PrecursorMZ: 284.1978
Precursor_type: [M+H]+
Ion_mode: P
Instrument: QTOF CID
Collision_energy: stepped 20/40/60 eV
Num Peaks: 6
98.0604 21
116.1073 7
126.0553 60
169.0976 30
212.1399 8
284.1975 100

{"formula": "C14H25N3O3", "smiles": "CN1CC(C(=O)NCCN2CCOCC2(C)C)CC1=O"}
